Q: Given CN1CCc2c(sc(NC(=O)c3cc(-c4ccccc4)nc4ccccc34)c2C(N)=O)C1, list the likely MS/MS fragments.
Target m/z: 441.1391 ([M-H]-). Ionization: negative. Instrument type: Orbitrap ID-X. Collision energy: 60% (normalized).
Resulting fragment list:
- 380.0855 10
- 355.0902 8
- 327.0952 2
- 222.0914 3
- 204.0809 24
- 193.0431 16
- 193.0068 5
- 167.0639 2
- 150.0011 100
- 90.0342 3
- 41.9980 45
